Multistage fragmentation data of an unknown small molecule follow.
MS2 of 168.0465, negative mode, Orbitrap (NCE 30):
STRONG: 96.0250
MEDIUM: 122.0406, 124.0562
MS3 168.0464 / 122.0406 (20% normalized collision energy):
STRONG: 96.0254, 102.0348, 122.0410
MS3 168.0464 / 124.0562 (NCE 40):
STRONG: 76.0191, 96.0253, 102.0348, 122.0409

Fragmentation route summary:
C8H7FNO2-, minus CH2O2 gives C7H5FN-
C8H7FNO2-, minus CO2 gives C7H7FN-
How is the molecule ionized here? [M-H]-. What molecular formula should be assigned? C8H8FNO2. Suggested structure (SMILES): c1c(F)cncc1CCC(=O)O.
